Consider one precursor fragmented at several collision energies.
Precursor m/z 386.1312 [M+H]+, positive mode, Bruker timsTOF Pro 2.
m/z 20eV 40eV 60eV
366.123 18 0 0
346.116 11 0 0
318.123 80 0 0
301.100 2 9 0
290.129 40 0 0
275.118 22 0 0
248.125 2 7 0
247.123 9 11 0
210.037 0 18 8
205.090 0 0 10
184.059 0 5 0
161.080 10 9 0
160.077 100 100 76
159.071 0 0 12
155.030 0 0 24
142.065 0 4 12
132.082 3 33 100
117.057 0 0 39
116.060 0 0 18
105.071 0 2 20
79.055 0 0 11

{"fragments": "366.123 C20H17FN3O3+; 346.116 C20H16N3O3+; 318.123 C19H16N3O2+; 290.129 C18H16N3O+; 275.118 C18H15N2O+; 247.123 C17H15N2+; 210.037 C10H6F2NO2+; 142.065 C10H8N+", "formula": "C20H17F2N3O3", "smiles": "CC(NC(=O)c1cc2c(OC(F)F)cccc2[nH]1)c1ccc2c(c1)CC(=O)N2", "name": "4-(difluoromethoxy)-N-[1-(2-oxo-2,3-dihydro-1H-indol-5-yl)ethyl]-1H-indole-2-carboxamide"}
